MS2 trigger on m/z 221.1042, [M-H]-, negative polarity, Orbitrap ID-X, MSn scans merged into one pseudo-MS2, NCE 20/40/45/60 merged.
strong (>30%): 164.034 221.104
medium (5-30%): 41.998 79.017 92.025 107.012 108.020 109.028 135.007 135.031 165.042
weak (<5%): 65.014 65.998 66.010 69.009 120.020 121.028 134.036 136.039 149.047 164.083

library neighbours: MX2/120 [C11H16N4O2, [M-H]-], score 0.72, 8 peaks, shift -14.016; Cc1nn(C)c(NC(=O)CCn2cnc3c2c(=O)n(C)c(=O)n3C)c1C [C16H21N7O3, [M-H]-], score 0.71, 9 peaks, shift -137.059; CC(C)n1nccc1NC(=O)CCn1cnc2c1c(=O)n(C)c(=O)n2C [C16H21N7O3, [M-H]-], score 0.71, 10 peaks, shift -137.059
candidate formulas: C10H14N4O2 (-0.9 ppm), C10H22OS2 (+1.2 ppm), C5H15ClN8 (+3.0 ppm)
formula: C10H14N4O2
class: Purines and purine derivatives
name: 3-Isobutyl-1-methylxanthine
smiles: Cn1c(=O)c2[nH]cnc2n(CC(C)C)c1=O
